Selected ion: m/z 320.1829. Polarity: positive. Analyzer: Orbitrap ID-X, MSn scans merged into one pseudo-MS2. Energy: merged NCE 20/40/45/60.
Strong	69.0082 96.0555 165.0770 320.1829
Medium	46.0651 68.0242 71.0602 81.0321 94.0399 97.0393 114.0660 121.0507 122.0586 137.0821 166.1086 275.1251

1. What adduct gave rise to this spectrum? [M+H]+
2. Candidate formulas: C14H21N7O2 (-0.2 ppm), C19H23F2NO (+2.7 ppm), C13H25N3O6 (+4.0 ppm); 11 CHNOPSFCl formulas within 5 ppm
3. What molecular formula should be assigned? C14H21N7O2
4. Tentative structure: CCCOc1ccc(Oc2nc(NCC)nc(N(C)C)n2)nn1
